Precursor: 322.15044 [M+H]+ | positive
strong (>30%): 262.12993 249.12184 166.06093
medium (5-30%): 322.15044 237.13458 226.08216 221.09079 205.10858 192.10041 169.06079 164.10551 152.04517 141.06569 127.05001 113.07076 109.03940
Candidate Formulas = C14H27NO3S2 (-0.2 ppm), C11H23ClF3N3O2 (+0.2 ppm), C14H19N5O4 (-1.7 ppm), C9H22F3N5O2S (-4.6 ppm); 14 CHNOPSFCl formulas within 5 ppm
Formula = C14H19N5O4
Fragments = 262.12993 C12H16N5O2+
Groups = ester; methoxy; pyrrolidine; imidazole; pyrimidine
Smiles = COC(=O)Cn1c(N2CCCC2)nc2c1c(=O)n(C)c(=O)n2C
Instrument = Orbitrap ID-X
Collision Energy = NCE 45
